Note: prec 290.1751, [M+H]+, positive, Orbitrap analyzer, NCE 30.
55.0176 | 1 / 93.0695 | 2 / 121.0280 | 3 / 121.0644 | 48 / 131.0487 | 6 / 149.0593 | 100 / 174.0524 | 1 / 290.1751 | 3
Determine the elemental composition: C17H23NO3. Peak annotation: 149.0593 C9H9O2+, 131.0487 C9H7O+, 121.0644 C8H9O+, 121.0280 C7H5O2+. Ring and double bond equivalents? 7. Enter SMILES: CCOc1ccccc1C(=O)N1CCOC2CCCCC21.
